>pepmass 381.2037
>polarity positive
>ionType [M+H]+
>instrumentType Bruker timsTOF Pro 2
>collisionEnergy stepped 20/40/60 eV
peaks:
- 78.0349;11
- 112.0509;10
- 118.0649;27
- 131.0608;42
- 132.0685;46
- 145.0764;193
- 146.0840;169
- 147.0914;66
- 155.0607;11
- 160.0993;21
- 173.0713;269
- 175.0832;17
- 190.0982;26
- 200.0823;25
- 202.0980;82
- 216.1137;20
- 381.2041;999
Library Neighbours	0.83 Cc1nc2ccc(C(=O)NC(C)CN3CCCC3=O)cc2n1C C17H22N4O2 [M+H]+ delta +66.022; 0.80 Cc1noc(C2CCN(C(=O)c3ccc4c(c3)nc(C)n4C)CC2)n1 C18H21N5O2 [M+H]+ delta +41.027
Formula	C20H24N6O2
Fragments	202.0980 C11H12N3O+, 173.0713 C10H9N2O+, 147.0914 C9H11N2+, 146.0840 C9H10N2+, 145.0764 C9H9N2+, 132.0685 C8H8N2+, 131.0608 C8H7N2+
Smiles	CCc1cn2c(C(=O)N3CCC(C4CC4)C3c3n[nH]c(=O)n3C)cccc2n1
